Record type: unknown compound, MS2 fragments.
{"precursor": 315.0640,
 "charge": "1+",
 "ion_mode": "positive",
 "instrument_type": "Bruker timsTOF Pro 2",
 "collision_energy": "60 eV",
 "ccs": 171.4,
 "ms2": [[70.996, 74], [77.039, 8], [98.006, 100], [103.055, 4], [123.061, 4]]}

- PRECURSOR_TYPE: [M+H]+
- Fragment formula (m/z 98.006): C4H4NS+
- Mass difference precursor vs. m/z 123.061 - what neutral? C5H8N2O2S2
- Provide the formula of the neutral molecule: C13H15FN2O2S2
- functional_groups: sulfonamide, benzene ring, thiazole, aryl fluoride
- Putative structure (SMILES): Cc1cc(S(=O)(=O)N(C)Cc2cscn2)cc(C)c1F
